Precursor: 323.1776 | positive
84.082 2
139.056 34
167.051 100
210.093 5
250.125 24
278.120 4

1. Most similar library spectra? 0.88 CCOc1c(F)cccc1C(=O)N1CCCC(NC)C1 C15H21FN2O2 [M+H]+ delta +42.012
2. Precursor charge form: [M+H]+
3. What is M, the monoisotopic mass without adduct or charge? 322.1693
4. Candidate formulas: C18H27O3P (+1.7 ppm), C15H28FO4P (-1.9 ppm), C16H28ClFO3 (-2.4 ppm), C17H23FN2O3 (+3.3 ppm), C20H22N2O2 (+6.8 ppm); 30 CHNOPSFCl formulas within 10 ppm
5. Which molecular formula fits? C17H23FN2O3
6. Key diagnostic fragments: 84.082 = tetrahydropyridinium (piperidine type)
7. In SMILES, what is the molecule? CCNC(=O)C1CCCN(Cc2ccc(C(=O)OC)cc2F)C1
8. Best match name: methyl 4-{[3-(ethylcarbamoyl)piperidin-1-yl]methyl}-3-fluorobenzoate
9. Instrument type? Bruker timsTOF Pro 2
10. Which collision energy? 40 eV
11. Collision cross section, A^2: 180.0
